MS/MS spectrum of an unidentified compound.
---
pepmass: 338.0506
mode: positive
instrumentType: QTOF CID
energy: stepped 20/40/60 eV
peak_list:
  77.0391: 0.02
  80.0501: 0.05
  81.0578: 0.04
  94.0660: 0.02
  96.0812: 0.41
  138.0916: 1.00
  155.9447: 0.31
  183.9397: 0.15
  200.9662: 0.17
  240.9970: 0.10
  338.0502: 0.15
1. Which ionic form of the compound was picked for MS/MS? [M+H]+
2. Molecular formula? C14H16BrN3O2
3. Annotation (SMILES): Cc1noc(C)c1C(C)(C)NC(=O)c1ccc(Br)cn1
4. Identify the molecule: 5-bromo-N-[2-(3,5-dimethyl-1,2-oxazol-4-yl)propan-2-yl]pyridine-2-carboxamide
